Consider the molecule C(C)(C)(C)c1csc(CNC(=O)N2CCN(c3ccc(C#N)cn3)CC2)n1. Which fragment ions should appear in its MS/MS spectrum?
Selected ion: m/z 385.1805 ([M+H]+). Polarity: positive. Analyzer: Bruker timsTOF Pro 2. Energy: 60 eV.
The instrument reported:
strong (>30%): 113.0429 154.0695 [C8H12NS+]
medium (5-30%): 79.0545 93.0706 99.0271 103.0297 [C6H3N2+] 108.0816 127.0583 139.0460 [C7H9NS+] 146.0721 [C8H8N3+] 172.0881 [C10H10N3+] 173.0836 [C9H9N4+]
weak (<5%): 77.0391 91.0550 115.0380 119.0614 [C7H7N2+] 120.0814 121.0892 144.0570 [C8H6N3+]
Ion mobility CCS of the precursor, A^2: 190.2
